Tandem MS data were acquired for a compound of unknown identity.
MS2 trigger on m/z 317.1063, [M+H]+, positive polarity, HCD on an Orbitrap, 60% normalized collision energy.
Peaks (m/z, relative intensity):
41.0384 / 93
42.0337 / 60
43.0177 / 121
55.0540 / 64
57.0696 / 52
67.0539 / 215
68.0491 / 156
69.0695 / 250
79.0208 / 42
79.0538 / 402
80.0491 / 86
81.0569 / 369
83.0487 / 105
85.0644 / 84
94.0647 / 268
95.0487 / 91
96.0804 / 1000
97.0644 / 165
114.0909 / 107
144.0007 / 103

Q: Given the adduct [M+H]+, what is the neutral mass? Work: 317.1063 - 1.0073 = 316.0990 Da.
Elemental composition C14H18ClFN2O3 (+0.1 ppm, RDBE 6), picked from 28 formulas within 5 ppm.
Fragments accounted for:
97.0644 C6H9O+, loss of C8H10ClFN2O2
96.0804 C6H10N+, loss of C8H9ClFNO3
94.0647 C6H8N+, loss of C8H11ClFNO3
81.0569 C5H7N+, loss of C9H12ClFNO3
79.0538 C6H7+, loss of C8H12ClFN2O3
69.0695 C5H9+, loss of C9H10ClFN2O3
68.0491 C4H6N+, loss of C10H13ClFNO3
67.0539 C5H7+, loss of C9H12ClFN2O3
43.0177 C2H3O+, loss of C12H16ClFN2O2
Verdict: c1ccc(NC(=O)N2CCC(CO)(OC)CC2)c(Cl)c1F (formula C14H18ClFN2O3).
